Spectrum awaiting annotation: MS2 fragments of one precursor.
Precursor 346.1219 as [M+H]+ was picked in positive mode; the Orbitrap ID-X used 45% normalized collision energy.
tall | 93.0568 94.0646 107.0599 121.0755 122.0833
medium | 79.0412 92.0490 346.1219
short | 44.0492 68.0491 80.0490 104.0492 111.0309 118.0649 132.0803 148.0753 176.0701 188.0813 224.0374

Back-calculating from [M+H]+, 346.1219 - 1.0073 yields a neutral mass of 345.1146 Da.
37 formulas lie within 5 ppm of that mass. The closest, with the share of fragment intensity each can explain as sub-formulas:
C17H19N3O3S -0.3 ppm, 100%
C10H19N9OS2 -2.2 ppm, 100%
C14H17F2N3O5 +2.9 ppm, 100%
Product-ion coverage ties C17H19N3O3S with C10H19N9OS2; formula assigned as C17H19N3O3S (-0.3 ppm, RDBE 10).
What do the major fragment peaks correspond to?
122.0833 C7H10N2+, loss of C10H10NO3S
121.0755 C7H9N2+, loss of C10H11NO3S
107.0599 C6H7N2+, loss of C11H13NO3S
94.0646 C6H8N+, loss of C11H12N2O3S
93.0568 C6H7N+, loss of C11H13N2O3S
Confirmed: c1ccncc1CN(C)S(=O)(=O)c1ccc2c(c1)CCCC(=O)N2 (C17H19N3O3S).
